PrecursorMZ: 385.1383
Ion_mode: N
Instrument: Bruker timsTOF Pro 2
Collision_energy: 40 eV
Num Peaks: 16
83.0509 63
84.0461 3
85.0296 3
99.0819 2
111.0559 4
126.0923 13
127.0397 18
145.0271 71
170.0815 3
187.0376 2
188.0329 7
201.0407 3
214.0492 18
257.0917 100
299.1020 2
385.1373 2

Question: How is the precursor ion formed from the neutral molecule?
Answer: [M-H]-
Question: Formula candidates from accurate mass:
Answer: C18H21F3N2O4 (+0.6 ppm), C14H23N6O5P (-3.1 ppm), C10H20F2N8O6 (-4.7 ppm), C17H19FN8S (+4.8 ppm), C17H27N2O4PS (+6.9 ppm); 119 CHNOPSFCl formulas within 10 ppm
Question: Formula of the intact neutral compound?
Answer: C18H21F3N2O4
Question: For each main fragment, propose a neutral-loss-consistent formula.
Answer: 257.0917 C12H12F3N2O-, 214.0492 C10H7F3NO-, 188.0329 C8H5F3NO-, 145.0271 C7H4F3-, 127.0397 C6H7O3-, 126.0923 C7H12NO-, 111.0559 C5H7N2O-, 83.0509 C5H7O-
Question: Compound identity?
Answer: 3-methyl-5-oxo-5-{4-[4-(trifluoromethyl)benzoyl]piperazin-1-yl}pentanoic acid
Question: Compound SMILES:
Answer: CC(CC(=O)O)CC(=O)N1CCN(C(=O)c2ccc(C(F)(F)F)cc2)CC1
